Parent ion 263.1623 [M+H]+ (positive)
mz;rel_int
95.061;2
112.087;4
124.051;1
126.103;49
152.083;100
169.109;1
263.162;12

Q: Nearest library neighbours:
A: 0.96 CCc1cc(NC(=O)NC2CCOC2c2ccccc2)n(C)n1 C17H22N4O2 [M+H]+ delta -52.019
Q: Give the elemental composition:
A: C12H18N6O
Q: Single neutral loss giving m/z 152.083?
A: C5H9N3
Q: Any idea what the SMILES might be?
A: CCc1cc(NC(=O)NCc2c[nH]nc2C)n(C)n1
Q: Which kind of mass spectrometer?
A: Bruker timsTOF Pro 2
Q: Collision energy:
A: 20 eV
Q: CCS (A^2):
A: 166.0
